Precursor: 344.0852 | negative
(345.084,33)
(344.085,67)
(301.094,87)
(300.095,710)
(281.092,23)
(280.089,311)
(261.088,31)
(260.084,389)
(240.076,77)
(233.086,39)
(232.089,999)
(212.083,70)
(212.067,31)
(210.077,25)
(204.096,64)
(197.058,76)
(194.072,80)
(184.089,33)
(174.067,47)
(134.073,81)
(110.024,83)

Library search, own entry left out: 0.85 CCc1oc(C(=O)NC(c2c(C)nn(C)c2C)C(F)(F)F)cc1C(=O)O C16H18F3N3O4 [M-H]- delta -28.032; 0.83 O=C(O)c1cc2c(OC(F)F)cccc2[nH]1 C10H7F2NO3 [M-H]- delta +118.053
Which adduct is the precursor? [M-H]-
Possible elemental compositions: C9H15ClF3N7O2 (-0.9 ppm), C14H14F3N3O4 (-3.4 ppm), C13H22Cl2FNO4 (+4.3 ppm), C11H20FNO8S (+9.0 ppm); 87 CHNOPSFCl formulas within 10 ppm
State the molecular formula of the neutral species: C14H14F3N3O4
Which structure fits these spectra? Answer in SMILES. Cc1nn(C)c(C)c1C(NC(=O)c1cc(C(=O)O)co1)C(F)(F)F
Which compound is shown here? 5-{[2,2,2-trifluoro-1-(1,3,5-trimethyl-1H-pyrazol-4-yl)ethyl]carbamoyl}furan-3-carboxylic acid
Instrument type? Bruker timsTOF Pro 2
Which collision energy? 20/40/60 eV combined
Collision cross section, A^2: 194.5
